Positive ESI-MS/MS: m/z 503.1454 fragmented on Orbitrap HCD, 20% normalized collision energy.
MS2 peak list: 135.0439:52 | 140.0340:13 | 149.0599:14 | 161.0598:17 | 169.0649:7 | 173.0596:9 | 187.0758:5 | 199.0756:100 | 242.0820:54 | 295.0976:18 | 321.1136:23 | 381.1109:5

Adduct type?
[M+H-H2O]+
Predicted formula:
C27H24N2O9
Q: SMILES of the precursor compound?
O=C(Oc1ccc([N+](=O)[O-])cc1)N1CCC(C(O)(c2ccc3c(c2)OCO3)c2ccc3c(c2)OCO3)CC1
